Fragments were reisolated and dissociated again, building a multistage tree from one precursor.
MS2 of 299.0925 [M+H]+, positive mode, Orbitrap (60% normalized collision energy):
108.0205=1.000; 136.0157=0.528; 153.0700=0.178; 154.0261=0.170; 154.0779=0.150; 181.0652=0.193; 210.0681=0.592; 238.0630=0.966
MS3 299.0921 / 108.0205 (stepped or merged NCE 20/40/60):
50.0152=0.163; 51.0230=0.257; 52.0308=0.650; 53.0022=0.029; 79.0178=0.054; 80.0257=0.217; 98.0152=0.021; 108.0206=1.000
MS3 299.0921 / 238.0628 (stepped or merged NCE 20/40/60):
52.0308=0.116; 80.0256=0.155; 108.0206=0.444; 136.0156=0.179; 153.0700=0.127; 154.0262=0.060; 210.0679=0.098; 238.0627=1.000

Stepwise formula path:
C17H15O5+, minus C2H5O2 gives C15H10O3+
Which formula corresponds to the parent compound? C17H14O5
What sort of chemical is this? Phenylpropanoids and polyketides > Flavonoids > O-methylated flavonoids
Name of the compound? Mosloflavone
Putative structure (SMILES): COc1cc2oc(-c3ccccc3)cc(=O)c2c(O)c1OC
